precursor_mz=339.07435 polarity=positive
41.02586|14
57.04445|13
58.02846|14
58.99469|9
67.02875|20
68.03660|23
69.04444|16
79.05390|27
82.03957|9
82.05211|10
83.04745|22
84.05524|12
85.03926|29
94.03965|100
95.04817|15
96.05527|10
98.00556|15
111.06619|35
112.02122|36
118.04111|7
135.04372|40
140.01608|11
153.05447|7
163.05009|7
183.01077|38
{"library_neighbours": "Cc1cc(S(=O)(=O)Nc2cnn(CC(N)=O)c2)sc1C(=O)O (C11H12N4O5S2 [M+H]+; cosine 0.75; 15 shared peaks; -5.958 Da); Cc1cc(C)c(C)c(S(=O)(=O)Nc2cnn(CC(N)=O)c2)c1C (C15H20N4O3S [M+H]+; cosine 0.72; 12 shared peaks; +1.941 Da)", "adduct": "[M+H]+", "candidate_formulas": "C11H11ClF4N6 (+0.3 ppm), C14H15N2O6P (+0.9 ppm), C8H21Cl2N4O4P (-2.0 ppm), C11H13F3N4O3S (+3.0 ppm), C13H14N4O5S (-4.2 ppm); 56 CHNOPSFCl formulas within 5 ppm", "formula": "C13H14N4O5S", "fragments": "183.01077 C8H7O3S+, 135.04372 C8H7O2+, 94.03965 C4H4N3+", "smiles": "Cc1cc(S(=O)(=O)Nc2cnn(CC(N)=O)c2)ccc1C(=O)O", "instrument": "Orbitrap ID-X", "collision_energy": "60% (normalized)"}
